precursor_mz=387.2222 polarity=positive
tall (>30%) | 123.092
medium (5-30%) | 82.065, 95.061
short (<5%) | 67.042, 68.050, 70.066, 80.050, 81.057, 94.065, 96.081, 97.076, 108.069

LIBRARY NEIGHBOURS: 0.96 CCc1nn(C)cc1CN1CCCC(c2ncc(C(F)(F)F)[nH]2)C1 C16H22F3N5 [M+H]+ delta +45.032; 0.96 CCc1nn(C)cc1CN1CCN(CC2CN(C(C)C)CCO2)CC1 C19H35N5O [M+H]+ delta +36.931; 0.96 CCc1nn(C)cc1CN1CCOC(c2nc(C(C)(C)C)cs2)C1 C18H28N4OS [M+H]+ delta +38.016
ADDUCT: [M+H]+
CANDIDATE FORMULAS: C21H30N4OS (+2.3 ppm), C20H35ClN2OS (-2.4 ppm), C18H34N4OS2 (-6.4 ppm), C25H32ClF (-7.1 ppm), C20H29F3N2O2 (-8.3 ppm); 60 CHNOPSFCl formulas within 10 ppm
FORMULA: C21H30N4OS
FRAGMENTS: 123.092 C7H11N2+; 95.061 C5H7N2+; 82.065 C5H8N+
RDBE: 9
SMILES: CCc1nn(C)cc1CN1CCC2(CC1)CC2N(Cc1ccsc1)C(C)=O
INSTRUMENT: Bruker timsTOF Pro 2
COLLISION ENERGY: 60 eV
CCS: 195.6
